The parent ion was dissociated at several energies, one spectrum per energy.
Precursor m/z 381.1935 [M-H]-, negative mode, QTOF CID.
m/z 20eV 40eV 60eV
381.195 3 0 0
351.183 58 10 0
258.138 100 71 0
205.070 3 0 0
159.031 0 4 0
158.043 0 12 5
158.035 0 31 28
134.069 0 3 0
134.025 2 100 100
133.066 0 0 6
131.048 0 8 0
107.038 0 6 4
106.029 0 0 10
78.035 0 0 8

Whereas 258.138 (C15H18N2O2-) is the most intense fragment under gentle conditions, 134.025 (C7H4NO2-) prevails under harsh ones.
Fragments: 351.183 C20H23N4O2-; 258.138 C15H18N2O2-; 158.035 C8H4N3O-; 134.025 C7H4NO2-
Formula: C21H26N4O3
Smiles: O=C(CC1CC2CCC(C1)N2)Nc1ccc(OCc2noc(C3CC3)n2)cc1
Name: 2-{8-azabicyclo[3.2.1]octan-3-yl}-N-{4-[(5-cyclopropyl-1,2,4-oxadiazol-3-yl)methoxy]phenyl}acetamide
